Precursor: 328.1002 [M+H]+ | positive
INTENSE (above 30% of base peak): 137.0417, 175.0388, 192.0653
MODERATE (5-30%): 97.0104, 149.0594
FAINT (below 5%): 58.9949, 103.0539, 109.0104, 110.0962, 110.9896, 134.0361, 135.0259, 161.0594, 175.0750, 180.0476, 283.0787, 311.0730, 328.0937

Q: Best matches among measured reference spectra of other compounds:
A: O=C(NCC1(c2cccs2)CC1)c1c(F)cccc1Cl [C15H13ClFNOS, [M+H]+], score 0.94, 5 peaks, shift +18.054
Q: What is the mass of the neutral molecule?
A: 327.0929
Q: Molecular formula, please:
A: C18H17NO3S
Q: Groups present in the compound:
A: amide; methoxy; benzene ring; furan; thiophene
Q: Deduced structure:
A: COc1cccc2cc(C(=O)NCC3(c4ccsc4)CC3)oc12
Q: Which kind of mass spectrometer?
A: Orbitrap ID-X
Q: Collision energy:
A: 30% (normalized)
